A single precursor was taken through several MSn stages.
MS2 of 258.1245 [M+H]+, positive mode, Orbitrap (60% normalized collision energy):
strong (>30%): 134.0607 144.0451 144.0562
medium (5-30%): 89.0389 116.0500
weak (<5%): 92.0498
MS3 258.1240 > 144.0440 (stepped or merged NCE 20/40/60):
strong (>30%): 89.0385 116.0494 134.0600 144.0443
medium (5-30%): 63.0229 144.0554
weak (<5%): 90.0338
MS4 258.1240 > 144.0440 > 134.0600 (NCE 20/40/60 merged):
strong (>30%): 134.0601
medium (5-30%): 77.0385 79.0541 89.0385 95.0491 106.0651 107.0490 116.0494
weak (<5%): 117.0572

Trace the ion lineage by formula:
C14H16N3O2+ -(C5H10N2O)-> C9H6NO+
Formula	C14H15N3O2
Smiles	O=C1CN(C(=O)c2ccc3cc[nH]c3c2)CCCN1
